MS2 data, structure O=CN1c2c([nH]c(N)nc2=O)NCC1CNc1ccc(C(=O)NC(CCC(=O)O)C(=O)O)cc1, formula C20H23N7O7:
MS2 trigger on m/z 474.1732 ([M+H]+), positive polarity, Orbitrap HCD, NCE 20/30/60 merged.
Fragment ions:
major [30-100%] | 327.1203 [C15H15N6O3+] 166.0725 [C6H8N5O+] 120.0443 [C7H6NO+] 208.0833 [C8H10N5O2+] 180.0882 [C7H10N5O+]
moderate [5-30%] | 134.0600 [C8H8NO+] 165.0646 [C6H7N5O+] 167.0440 299.1260 [C14H15N6O2+] 152.0567 [C5H6N5O+] 345.1307 [C15H17N6O4+] 163.0615 [C7H7N4O+] 271.1312 [C13H15N6O+]
minor [0-5%] | 106.0650 [C7H8N+] 317.1366 140.0567 [C4H6N5O+] 113.0456 178.0728 [C7H8N5O+] 167.0753 158.0601 [C10H8NO+]
